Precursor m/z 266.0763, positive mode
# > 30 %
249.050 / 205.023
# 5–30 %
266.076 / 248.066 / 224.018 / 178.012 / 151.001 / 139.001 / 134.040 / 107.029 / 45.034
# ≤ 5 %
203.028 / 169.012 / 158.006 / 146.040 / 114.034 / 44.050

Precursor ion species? [M+H]+. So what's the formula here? C12H12FN3OS. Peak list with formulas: 249.050 C12H10FN2OS+; 248.066 C12H11FN3S+; 205.023 C10H6FN2S+; 178.012 C9H5FNS+; 44.050 C2H6N+. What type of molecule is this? Organoheterocyclic compounds > Azoles > Thiazoles. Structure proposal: NCCNC(=O)c1ncsc1-c1cccc(F)c1. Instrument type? Orbitrap ID-X, MSn scans merged into one pseudo-MS2. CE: stepped or merged NCE 15/20/40/60.
